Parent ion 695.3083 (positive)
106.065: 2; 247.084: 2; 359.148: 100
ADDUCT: [2M+Na]+
NEUTRAL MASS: 336.1586
FORMULA: C19H20N4O2
SMILES: N(C(=O)Nc1ccccc1)C(c1ccccc1)c1noc(CCC)n1
NAME: 3-phenyl-1-[phenyl(5-propyl-1,2,4-oxadiazol-3-yl)methyl]urea
INSTRUMENT: Bruker timsTOF Pro 2
COLLISION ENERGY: stepped 20/40/60 eV
CCS: 275.0
